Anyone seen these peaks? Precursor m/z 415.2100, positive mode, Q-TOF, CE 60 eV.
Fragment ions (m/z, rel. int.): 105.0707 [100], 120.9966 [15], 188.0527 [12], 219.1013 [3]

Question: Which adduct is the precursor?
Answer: [M+Na]+
Question: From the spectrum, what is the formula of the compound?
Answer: C23H28N4O2
Question: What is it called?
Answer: N-(1,5-dimethyl-3-oxo-2-phenyl-2,3-dihydro-1H-pyrazol-4-yl)-3-{methyl[(4-methylphenyl)methyl]amino}propanamide
Question: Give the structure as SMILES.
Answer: N(C(=O)CCN(C)Cc1ccc(C)cc1)c1c(C)n(C)n(-c2ccccc2)c1=O
